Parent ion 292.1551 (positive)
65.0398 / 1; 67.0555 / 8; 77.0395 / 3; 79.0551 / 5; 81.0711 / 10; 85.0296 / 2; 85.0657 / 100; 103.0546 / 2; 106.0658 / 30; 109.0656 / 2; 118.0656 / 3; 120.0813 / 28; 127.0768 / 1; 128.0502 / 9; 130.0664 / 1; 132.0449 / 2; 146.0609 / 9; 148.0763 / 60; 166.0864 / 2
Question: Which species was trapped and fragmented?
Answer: [M+H]+
Question: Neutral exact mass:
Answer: 291.1471
Question: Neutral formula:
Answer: C16H21NO4
Question: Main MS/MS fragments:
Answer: 148.0763 C9H10NO+; 106.0658 C7H8N+; 85.0657 C5H9O+
Question: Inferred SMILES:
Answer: O=C(O)CCc1cccc(NC(=O)CC2CCCCO2)c1
Question: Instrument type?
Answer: Bruker timsTOF Pro 2
Question: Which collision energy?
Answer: 40 eV
Question: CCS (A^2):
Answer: 168.1
